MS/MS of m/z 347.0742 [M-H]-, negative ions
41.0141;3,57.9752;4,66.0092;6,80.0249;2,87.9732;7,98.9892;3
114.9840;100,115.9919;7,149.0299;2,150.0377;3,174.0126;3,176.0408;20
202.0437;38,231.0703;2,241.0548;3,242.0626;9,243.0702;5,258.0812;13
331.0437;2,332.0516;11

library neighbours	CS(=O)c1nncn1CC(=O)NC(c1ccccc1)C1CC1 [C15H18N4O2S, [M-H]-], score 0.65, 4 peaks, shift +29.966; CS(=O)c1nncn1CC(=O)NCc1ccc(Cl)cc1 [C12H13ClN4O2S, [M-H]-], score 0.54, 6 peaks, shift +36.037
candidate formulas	C16H23Cl2O2P (+0.6 ppm), C14H16N6OS2 (-3.5 ppm), C11H17ClF4N4S (+4.6 ppm); 57 CHNOPSFCl formulas within 5 ppm
formula	C14H16N6OS2
fragments	332.0516 C13H12N6OS2-; 202.0437 C10H8N3S-; 176.0408 C9H8N2S-; 174.0126 C8H4N3S-; 115.9919 C2H2N3OS-; 114.9840 C2HN3OS-; 66.0092 C2N3-
neutral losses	CH3 (a methyl radical) to 332.0516
smiles	C[S+]([O-])c1nncn1Cc1nc(N)c2c3c(sc2n1)CCCC3
instrument	Orbitrap ID-X
collision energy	60% (normalized)
